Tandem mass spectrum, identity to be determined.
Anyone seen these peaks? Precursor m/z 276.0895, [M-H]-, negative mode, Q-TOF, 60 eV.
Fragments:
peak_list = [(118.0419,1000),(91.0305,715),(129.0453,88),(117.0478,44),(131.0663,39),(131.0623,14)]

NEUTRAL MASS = 277.0964
PRECURSOR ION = C15H10N5O-
FRAGMENTS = 129.0453 C8H5N2-; 118.0419 C6H4N3-; 117.0478 C7H5N2-; 91.0305 C5H3N2-
FORMULA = C15H11N5O
RDBE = 13
GROUPS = amide; nitrile; pyridine
SMILES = N#Cc1cncc(NC(=O)Cc2c[nH]c3ncccc23)c1
